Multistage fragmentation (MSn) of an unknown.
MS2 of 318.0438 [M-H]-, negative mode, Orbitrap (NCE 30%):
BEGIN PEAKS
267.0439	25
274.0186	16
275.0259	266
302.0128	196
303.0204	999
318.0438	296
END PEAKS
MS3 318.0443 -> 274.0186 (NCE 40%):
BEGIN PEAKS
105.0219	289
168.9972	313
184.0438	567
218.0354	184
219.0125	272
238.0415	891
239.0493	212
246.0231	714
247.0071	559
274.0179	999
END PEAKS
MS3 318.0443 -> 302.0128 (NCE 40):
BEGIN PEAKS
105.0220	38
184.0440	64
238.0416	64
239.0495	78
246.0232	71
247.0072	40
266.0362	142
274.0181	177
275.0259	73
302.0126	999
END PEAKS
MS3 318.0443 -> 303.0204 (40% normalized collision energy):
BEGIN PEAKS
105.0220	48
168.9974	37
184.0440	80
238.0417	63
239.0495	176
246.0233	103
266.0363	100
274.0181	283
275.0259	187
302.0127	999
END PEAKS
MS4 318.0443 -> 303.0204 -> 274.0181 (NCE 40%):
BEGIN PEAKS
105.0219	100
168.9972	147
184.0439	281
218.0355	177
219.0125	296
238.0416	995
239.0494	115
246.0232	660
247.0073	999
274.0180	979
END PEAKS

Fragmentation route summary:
C15H10ClFN3O2- -(C2H4O)-> C13H6ClFN3O-
C15H10ClFN3O2- -(CH4)-> C14H6ClFN3O2-
C15H10ClFN3O2- -(CH3)-> C14H7ClFN3O2- -(CHO)-> C13H6ClFN3O-
- Deduce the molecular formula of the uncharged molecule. C15H11ClFN3O2
- Please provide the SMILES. COc1cc2ncnc(Nc3ccc(F)c(Cl)c3)c2cc1O
